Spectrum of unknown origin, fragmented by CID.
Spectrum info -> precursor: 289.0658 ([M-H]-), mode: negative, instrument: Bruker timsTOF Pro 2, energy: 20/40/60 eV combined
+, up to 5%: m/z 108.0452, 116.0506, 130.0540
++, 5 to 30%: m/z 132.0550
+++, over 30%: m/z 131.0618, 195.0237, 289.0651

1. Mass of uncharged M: 290.0725
2. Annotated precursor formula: C14H13N2O3S-
3. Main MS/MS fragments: 195.0237 C8H7N2O2S-
4. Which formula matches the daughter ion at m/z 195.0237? C8H7N2O2S-
5. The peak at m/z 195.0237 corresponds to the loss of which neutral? C6H6O
6. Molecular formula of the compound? C14H14N2O3S
7. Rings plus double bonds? 9
8. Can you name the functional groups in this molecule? nitrile, sulfonamide, benzene ring, furan
9. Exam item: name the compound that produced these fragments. 4-cyano-2-methyl-N-[(2-methylfuran-3-yl)methyl]benzene-1-sulfonamide
10. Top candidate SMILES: Cc1cc(C#N)ccc1S(=O)(=O)NCc1ccoc1C
